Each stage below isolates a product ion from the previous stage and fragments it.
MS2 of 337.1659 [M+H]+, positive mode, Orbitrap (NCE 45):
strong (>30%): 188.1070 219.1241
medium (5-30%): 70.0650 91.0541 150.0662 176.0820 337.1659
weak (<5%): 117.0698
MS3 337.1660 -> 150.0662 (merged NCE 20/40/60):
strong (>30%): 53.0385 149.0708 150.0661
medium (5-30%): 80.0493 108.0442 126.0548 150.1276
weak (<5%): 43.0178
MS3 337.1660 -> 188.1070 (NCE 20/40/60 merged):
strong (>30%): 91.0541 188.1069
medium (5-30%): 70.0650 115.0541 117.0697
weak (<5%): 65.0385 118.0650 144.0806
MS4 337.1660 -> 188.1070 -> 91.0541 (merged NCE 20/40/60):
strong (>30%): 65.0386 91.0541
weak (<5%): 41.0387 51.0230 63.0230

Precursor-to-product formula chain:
C19H21N4O2+ -(C12H13NO)-> C7H8N3O+
C19H21N4O2+ -(C7H7N3O)-> C12H14NO+ -(C5H7NO)-> C7H7+
Q: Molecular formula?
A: C19H20N4O2
Q: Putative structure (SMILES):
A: Cc1ccc2oc(N3CCN(C(=O)Cc4ccccc4)CC3)nc2n1
